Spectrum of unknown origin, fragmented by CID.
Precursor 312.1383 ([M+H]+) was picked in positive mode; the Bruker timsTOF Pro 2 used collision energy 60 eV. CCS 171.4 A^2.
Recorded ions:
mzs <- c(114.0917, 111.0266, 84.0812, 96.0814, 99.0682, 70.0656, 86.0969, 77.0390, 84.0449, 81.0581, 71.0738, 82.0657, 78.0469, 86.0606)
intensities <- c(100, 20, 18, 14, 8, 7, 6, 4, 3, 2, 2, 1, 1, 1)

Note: [M+H]+ assumed; M = 312.1383 - 1.0073 = 311.1310 Da.
Searched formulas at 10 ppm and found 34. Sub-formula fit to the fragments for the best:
C14H21N3O3S +2.1 ppm, 100%
C9H16F3N7O2 -2.4 ppm, 100%
C12H18FN7S -5.8 ppm, 100%
The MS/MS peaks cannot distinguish C14H21N3O3S from C9H16F3N7O2. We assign C14H21N3O3S (+2.1 ppm error, RDBE 6).
Fragment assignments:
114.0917 C6H12NO+, loss of C8H10N2O2S
111.0266 C6H7S+, loss of C8H15N3O3
99.0682 C5H9NO+, loss of C9H13N2O2S
96.0814 C6H10N+, loss of C8H12N2O3S
84.0812 C5H10N+, loss of C9H12N2O3S
The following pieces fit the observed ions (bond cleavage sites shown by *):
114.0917 *CN1CCOC(C)C1
111.0266 *CCc1cccs1
99.0682 *N1CCOC(C)C1
The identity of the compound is CC1CN(CC(=O)NC(=O)NCCc2cccs2)CCO1, formula C14H21N3O3S.
